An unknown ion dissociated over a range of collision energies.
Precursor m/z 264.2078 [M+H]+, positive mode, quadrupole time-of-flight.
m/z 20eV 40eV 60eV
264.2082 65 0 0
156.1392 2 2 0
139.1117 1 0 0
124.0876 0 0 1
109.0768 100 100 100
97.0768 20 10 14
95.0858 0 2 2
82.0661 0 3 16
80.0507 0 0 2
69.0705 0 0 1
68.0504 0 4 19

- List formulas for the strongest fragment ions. 109.0768 C6H9N2+; 97.0768 C5H9N2+; 82.0661 C5H8N+; 68.0504 C4H6N+
- Which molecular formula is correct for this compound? C15H25N3O
- Annotation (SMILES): Cc1n[nH]c(C)c1CNC(=O)CC1CCCCC1C
- Compound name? N-[(3,5-dimethyl-1H-pyrazol-4-yl)methyl]-2-(2-methylcyclohexyl)acetamide
